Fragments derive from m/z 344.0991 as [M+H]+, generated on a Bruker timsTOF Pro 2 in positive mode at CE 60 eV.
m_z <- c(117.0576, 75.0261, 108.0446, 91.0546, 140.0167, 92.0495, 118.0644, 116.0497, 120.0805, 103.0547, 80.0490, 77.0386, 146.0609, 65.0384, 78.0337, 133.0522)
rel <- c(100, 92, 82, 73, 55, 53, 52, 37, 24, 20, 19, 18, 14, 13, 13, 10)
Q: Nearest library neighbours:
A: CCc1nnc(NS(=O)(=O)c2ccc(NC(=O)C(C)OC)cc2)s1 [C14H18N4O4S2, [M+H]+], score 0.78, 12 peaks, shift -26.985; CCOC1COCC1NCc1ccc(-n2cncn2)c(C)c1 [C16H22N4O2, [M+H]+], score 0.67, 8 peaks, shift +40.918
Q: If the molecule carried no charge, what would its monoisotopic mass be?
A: 343.0912
Q: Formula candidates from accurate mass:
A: C15H21NO4S2 (+1.8 ppm), C10H14ClF4N7 (-5.0 ppm), C15H13F4N3O2 (-7.5 ppm); 82 CHNOPSFCl formulas within 10 ppm
Q: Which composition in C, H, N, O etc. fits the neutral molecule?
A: C15H21NO4S2
Q: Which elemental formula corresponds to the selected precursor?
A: C15H22NO4S2+
Q: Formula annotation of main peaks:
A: 140.0167 C6H6NOS+; 120.0805 C8H10N+; 118.0644 C8H8N+; 117.0576 C8H7N+; 116.0497 C8H6N+; 92.0495 C6H6N+; 77.0386 C6H5+; 75.0261 C3H7S+
Q: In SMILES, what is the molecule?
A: CSC(C)C(=O)Nc1ccc(S(=O)(=O)CC2CCCO2)cc1
Q: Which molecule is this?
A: 2-(methylsulfanyl)-N-{4-[(oxolan-2-yl)methanesulfonyl]phenyl}propanamide
